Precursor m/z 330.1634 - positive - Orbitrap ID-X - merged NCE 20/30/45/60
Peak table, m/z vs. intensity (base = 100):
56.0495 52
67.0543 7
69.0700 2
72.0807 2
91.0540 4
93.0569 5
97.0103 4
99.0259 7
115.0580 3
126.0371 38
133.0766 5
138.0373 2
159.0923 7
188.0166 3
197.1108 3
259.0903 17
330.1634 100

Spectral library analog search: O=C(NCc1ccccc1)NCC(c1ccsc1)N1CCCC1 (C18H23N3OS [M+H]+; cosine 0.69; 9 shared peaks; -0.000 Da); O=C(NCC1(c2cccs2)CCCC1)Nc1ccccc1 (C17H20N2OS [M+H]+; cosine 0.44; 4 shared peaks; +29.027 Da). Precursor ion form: [M+H]+. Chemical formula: C18H23N3OS. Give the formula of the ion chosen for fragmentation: C18H24N3OS+. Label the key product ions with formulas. 259.0903 C14H15N2OS+, 126.0371 C6H8NS+, 56.0495 C3H6N+. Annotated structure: Cc1nc2ccccc2n1C1CN(C(=O)CSC2CCCC2)C1.
